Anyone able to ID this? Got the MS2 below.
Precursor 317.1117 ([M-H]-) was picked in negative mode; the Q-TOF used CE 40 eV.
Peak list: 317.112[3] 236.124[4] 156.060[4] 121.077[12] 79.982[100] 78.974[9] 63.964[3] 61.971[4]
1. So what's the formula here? C12H22N4O2S2
2. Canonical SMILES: CC(C)(C)c1nsc(N2CCC(CS(N)(=O)=O)CC2)n1
3. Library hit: [1-(3-tert-butyl-1,2,4-thiadiazol-5-yl)piperidin-4-yl]methanesulfonamide
